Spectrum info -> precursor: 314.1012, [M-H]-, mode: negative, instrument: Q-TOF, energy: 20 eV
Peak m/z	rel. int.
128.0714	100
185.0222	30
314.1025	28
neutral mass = 315.1082
candidate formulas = C15H16F3NO3 (+0.8 ppm), C18H18FNOS (-2.7 ppm), C9H21N3O7S (-4.9 ppm), C14H22NO3PS (+8.5 ppm), C12H20F3NO3S (-9.9 ppm); 47 CHNOPSFCl formulas within 10 ppm
formula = C15H16F3NO3
fragments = 185.0222 C9H4F3O-, 128.0714 C6H10NO2-
rdbe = 7
smiles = c1(C(F)(F)F)ccc(CC(=O)N2CCCC(C(=O)O)C2)cc1
